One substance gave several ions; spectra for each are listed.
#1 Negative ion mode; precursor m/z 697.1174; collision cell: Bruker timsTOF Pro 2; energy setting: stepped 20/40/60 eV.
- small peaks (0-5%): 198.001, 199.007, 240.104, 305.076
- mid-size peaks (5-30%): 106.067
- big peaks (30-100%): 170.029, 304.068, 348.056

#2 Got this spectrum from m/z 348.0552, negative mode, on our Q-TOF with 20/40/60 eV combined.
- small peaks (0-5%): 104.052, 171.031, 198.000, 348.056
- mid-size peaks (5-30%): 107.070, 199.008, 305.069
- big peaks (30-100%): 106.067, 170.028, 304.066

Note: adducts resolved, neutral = 349.0623 from 697.1174 as [2M-H]-, 349.0625 from 348.0552 as [M-H]-.
{"formula": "C16H15NO6S", "fragments": "from the [M-H]- precursor, 304.066 C15H14NO4S-; 199.008 C8H7O4S-; 170.028 C7H8NO2S-; 106.067 C7H8N-", "smiles": "Cc1ccc(NS(=O)(=O)c2cc3c(c(C(=O)O)c2)OCCO3)cc1"}
